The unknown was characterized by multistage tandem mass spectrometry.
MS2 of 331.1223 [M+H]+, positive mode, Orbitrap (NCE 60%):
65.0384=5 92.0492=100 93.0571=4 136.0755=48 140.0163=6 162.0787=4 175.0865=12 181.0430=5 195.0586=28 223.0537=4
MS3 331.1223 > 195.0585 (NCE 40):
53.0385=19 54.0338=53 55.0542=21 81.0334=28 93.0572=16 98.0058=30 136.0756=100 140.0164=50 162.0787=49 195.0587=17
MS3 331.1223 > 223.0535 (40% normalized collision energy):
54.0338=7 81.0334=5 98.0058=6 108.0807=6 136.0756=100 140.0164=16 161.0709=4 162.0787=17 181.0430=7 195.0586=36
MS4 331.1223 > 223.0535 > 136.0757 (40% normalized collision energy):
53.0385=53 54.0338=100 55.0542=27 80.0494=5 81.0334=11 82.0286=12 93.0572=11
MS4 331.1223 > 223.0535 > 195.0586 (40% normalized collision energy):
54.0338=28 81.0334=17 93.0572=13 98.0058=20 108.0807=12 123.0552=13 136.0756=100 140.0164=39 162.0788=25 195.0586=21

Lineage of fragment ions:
C16H19N4O2S+ -(C7H8N2O)-> C9H11N2OS+
C16H19N4O2S+ -(C6H8N2)-> C10H11N2O2S+ -(CO)-> C9H11N2OS+
1. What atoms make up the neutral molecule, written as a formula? C16H18N4O2S
2. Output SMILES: CCc1cc(=O)n2c(n1)SCC2CC(=O)NCc1ccncc1
